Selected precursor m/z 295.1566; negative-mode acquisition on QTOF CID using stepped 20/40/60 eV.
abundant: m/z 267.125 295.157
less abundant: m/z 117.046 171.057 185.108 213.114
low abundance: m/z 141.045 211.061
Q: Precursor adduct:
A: [M-H-H2O]-
Q: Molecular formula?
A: C17H22N4O2
Q: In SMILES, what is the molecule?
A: CN(C)CCn1ccc(C(=O)N2CCCc3cccc(O)c32)n1
